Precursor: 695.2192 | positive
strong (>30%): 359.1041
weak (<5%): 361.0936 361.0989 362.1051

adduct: [2M+Na]+
formula: C16H20N2O4S
instrument: Bruker timsTOF Pro 2
collision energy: 40 eV
ccs: 274.1
